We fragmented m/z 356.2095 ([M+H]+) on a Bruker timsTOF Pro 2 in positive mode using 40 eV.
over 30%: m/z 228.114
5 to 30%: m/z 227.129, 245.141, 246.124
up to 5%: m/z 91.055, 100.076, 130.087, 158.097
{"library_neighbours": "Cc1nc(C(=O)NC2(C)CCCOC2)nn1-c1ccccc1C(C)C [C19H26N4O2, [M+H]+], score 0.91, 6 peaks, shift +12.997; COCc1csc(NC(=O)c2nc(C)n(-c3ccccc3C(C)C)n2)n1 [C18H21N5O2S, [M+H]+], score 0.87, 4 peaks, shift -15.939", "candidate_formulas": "C15H33NO6S (-1.8 ppm), C11H30ClN9S (-3.1 ppm), C19H25N5O2 (+3.9 ppm), C16H29N5O2S (-5.6 ppm), C17H35Cl2NO2 (-6.4 ppm); 31 CHNOPSFCl formulas within 10 ppm", "formula": "C19H25N5O2", "precursor_ion": "C19H26N5O2+", "fragments": "245.141 C13H17N4O+, 228.114 C13H14N3O+, 227.129 C13H15N4+", "diagnostic_ions": "91.055 = benzyl/tropylium", "smiles": "CCNC(=O)C1CN(C(=O)c2nc(C)n(-c3ccccc3C(C)C)n2)C1"}
